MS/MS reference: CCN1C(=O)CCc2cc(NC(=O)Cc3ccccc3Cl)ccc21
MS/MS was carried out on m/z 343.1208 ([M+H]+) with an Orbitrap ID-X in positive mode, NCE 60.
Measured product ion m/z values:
Mass | Rel. Int.
---: | ---:
162.0787 | 100
125.0151 | 80
163.0866 | 27
191.1179 | 18
145.0759 | 15
315.0904 | 12
121.0759 | 12
134.0837 | 11
135.0916 | 8
161.0709 | 7
190.1102 | 6
133.0760 | 5
55.0177 | 5
118.0649 | 5
301.1111 | 5
343.1208 | 4
